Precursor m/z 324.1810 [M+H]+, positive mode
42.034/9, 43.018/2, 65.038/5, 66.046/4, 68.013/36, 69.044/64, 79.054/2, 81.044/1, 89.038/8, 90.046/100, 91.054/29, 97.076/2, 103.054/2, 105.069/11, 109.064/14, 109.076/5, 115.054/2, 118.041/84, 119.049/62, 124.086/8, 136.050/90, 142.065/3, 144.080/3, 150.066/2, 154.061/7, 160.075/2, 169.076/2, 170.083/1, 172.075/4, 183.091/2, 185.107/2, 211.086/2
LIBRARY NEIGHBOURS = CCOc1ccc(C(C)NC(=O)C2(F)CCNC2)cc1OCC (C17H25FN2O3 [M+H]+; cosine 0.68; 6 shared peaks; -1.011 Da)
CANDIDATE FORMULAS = C18H29NS2 (-1.3 ppm), C17H25NO5 (+1.4 ppm), C18H21N5O (-2.7 ppm); 12 CHNOPSFCl formulas within 5 ppm
FORMULA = C18H21N5O
PRECURSOR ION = C18H22N5O+
FRAGMENTS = 136.050 C6H6N3O+; 119.049 C8H7O+; 90.046 C7H6+
RDBE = 11
GROUPS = amide, benzene ring, pyrazole
SMILES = Cc1cc(C)n(Cc2cccc(C(=O)Nc3c(C)n[nH]c3C)c2)n1
INSTRUMENT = Orbitrap ID-X
COLLISION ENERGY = 60% (normalized)
